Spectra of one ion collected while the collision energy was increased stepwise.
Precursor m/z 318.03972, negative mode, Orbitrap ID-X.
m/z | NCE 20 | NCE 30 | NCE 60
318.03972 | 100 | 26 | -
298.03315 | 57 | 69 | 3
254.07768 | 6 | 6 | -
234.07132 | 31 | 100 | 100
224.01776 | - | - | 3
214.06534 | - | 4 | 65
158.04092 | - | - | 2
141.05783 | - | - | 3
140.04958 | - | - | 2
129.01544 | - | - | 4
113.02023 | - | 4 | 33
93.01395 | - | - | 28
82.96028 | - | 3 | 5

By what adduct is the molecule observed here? [M-H]-. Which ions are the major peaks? 298.03315 C16H9FNO2S-; 113.02023 C6H3F2-; 93.01395 C6H2F-. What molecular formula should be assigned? C16H11F2NO2S. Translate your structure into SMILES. O=S(=O)(Nc1ccc2ccccc2c1)c1c(F)cccc1F. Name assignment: 2,6-difluoro-N-(2-naphthyl)benzenesulfonamide.
